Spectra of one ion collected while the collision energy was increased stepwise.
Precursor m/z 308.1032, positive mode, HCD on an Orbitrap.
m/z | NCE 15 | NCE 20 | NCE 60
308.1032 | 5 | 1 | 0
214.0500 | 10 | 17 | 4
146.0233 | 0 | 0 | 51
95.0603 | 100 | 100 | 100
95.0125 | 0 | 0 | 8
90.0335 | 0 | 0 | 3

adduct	[M+H]+
formula	C17H13N3O3
smiles	c1(C(=O)Nc2ccncc2)ccccc1NC(=O)c1ccco1
